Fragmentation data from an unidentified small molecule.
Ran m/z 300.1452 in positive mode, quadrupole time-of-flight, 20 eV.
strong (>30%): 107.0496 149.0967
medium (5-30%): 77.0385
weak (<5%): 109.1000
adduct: [M+H]+
formula: C15H17N5O2
smiles: CCCOc1ccc(Cn2nnc3c(cnn3C)c2=O)cc1
